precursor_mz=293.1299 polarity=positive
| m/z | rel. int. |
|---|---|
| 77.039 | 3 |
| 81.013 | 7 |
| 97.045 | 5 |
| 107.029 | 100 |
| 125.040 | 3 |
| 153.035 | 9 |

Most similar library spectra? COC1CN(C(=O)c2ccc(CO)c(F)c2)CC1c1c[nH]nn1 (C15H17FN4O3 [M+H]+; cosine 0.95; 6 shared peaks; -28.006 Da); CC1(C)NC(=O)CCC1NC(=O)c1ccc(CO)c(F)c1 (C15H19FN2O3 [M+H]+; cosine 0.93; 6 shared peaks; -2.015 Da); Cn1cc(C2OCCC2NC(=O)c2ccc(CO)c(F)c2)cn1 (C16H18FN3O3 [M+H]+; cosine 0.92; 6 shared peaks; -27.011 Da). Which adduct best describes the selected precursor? [M+H]+. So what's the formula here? C15H17FN2O3. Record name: (4aR,7aS)-1-[3-fluoro-4-(hydroxymethyl)benzoyl]-octahydro-1H-pyrrolo[3,4-b]pyridin-5-one. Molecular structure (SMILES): C(O)c1ccc(C(=O)N2CCCC3C(=O)NCC32)cc1F. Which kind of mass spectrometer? Bruker timsTOF Pro 2. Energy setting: 60 eV. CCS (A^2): 169.4.
